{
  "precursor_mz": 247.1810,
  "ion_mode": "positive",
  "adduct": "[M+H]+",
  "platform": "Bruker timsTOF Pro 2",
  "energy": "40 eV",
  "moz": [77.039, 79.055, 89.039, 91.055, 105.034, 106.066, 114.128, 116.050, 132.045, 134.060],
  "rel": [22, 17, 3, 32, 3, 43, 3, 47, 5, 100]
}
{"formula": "C15H22N2O", "smiles": "CNc1ccccc1C(=O)N1CCC(C)CC1C"}
